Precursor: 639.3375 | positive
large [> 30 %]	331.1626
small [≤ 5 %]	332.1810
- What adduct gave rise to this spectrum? [2M+Na]+
- Elemental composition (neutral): C16H24N2O4
- Instrument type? Bruker timsTOF Pro 2
- CE: 40 eV
- Collision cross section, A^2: 252.4
